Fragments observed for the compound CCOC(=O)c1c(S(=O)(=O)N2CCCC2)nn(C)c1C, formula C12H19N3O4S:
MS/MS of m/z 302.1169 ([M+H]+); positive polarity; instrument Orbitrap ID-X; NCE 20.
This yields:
**high (above 30% of base peak)** 256.075
**mid (5-30%)** 155.027 187.017 62.018 224.127
**low (below 5%)** 123.022 209.016 69.057 79.021
